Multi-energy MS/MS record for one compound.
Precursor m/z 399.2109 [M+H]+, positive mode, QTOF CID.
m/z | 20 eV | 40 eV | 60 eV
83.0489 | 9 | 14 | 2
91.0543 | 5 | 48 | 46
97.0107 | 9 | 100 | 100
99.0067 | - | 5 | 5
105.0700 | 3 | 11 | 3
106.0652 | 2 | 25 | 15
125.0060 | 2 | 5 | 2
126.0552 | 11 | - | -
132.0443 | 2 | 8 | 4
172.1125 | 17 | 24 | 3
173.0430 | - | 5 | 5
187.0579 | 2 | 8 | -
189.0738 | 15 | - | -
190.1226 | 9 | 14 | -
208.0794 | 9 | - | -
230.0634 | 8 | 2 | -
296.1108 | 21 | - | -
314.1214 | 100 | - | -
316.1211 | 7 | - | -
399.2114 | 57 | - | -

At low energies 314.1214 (C18H20NO2S+) dominates the spectrum; 97.0107 (C5H5S+) does so at high energies.
fragments	314.1214 C18H20NO2S+, 296.1108 C18H18NOS+, 190.1226 C12H16NO+, 172.1125 C12H14N+, 126.0552 C6H8NO2+, 106.0652 C7H8N+, 105.0700 C8H9+, 97.0107 C5H5S+
formula	C23H30N2O2S
smiles	O=C(c1ccc(CN2CCCCC2)s1)N(Cc1ccccc1)CC1(CO)CC1
